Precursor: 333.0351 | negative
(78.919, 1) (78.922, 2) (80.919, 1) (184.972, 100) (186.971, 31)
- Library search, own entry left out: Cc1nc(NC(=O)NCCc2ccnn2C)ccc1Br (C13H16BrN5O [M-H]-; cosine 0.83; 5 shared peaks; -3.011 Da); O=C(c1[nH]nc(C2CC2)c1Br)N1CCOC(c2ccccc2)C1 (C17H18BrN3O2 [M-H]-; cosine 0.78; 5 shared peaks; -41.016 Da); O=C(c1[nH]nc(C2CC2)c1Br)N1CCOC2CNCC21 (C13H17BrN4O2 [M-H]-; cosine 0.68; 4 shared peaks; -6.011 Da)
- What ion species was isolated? [M-H]-
- Which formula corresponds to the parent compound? C14H15BrN4O
- What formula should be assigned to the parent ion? C14H14BrN4O-
- Annotate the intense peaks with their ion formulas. 184.972 C6H6BrN2-
- Groups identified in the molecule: urea, pyridine, aryl bromide
- SMILES: Cc1nc(NC(=O)NCCc2cccnc2)ccc1Br
- Instrument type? Bruker timsTOF Pro 2
- Energy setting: 20 eV
- CCS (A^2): 172.3
